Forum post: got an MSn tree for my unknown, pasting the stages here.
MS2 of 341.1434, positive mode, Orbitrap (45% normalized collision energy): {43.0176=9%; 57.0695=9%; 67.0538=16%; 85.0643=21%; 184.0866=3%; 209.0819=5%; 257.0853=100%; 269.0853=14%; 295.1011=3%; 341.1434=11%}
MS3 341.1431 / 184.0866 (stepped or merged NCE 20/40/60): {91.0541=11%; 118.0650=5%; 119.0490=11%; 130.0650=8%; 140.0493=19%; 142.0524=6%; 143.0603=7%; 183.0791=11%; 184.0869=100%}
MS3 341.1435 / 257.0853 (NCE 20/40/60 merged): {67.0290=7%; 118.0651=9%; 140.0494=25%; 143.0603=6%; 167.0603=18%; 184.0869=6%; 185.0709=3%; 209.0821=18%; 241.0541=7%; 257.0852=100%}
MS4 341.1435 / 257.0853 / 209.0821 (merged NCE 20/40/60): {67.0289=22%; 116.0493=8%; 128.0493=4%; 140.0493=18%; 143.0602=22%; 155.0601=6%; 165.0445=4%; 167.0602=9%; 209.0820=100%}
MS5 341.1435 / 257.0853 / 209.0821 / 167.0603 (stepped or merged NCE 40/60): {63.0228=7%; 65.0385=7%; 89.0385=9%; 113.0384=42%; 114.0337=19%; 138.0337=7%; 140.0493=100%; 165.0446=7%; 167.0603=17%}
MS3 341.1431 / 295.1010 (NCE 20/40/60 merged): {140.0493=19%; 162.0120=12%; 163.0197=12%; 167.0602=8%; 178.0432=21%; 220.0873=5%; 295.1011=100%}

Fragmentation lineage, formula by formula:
C18H21N4OS+, minus C5H8O gives C13H13N4S+, minus CH4S gives C12H9N4+, minus CH2N2 gives C11H7N2+
C18H21N4OS+, minus C2H6O gives C16H15N4S+
Q: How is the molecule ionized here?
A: [M+H]+
Q: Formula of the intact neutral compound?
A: C18H20N4OS
Q: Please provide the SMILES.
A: CSc1nc(NCC2CCCO2)c(C#N)c(-c2ccc(C)cc2)n1
